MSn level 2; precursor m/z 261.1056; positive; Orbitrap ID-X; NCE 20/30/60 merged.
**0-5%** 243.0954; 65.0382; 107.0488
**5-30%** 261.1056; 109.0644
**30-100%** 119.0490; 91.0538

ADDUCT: [M+H]+
NEUTRAL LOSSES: H2O (water) to 243.0954
FORMULA: C14H16N2OS
SMILES: Cc1ccccc1C(=O)Nc1ncc(C(C)C)s1
